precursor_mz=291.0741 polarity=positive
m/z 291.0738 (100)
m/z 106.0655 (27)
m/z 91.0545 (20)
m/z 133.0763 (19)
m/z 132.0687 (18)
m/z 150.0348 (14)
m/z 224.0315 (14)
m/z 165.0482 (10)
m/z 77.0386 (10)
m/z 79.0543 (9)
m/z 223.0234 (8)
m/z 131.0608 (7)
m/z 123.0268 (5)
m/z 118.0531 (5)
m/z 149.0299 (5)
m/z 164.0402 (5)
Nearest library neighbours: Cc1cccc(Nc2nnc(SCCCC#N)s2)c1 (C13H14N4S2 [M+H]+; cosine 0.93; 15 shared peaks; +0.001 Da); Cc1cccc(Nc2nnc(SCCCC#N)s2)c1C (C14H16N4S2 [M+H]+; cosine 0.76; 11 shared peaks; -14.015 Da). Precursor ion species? [M+H]+. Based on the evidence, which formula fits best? C13H14N4S2. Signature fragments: 77.0386 = phenyl. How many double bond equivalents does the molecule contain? 9. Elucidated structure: Cc1ccc(Nc2nnc(SCCCC#N)s2)cc1. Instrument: Bruker timsTOF Pro 2. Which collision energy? stepped 20/40/60 eV. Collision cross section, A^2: 165.7.
